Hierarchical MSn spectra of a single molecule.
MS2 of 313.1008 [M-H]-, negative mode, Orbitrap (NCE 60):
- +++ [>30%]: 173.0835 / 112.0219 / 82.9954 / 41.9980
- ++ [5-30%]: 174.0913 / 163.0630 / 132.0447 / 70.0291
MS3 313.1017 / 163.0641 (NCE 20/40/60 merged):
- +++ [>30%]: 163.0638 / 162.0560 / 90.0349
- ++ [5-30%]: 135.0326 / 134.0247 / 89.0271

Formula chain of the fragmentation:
C17H17N2O2S-, minus C8H8NS gives C9H9NO2-
FORMULA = C17H18N2O2S
SMILES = O=C(Cc1ccc(NC(=O)C2CC2)cc1)NCc1cccs1
